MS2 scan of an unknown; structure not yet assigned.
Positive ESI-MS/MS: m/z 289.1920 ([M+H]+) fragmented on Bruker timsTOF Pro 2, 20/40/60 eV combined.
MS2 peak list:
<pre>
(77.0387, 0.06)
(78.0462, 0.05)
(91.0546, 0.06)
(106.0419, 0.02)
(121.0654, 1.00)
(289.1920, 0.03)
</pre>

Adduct [M+H]+ -> M = 289.1920 - 1.0073 = 288.1847 Da
Formula: C17H24N2O2, +3.3 ppm, RDBE 7 (one of 11 candidates at 10 ppm).
My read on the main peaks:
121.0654 C8H9O+, loss of C9H16N2O; methoxybenzyl
91.0546 C7H7+, loss of C10H18N2O2; benzyl/tropylium
78.0462 C6H6+, loss of C11H19N2O2
77.0387 C6H5+, loss of C11H20N2O2; phenyl
The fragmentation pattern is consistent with C1(N(Cc2ccc(OC)cc2)C(=O)CC2(N)CCC2)CC1, formula C17H24N2O2.
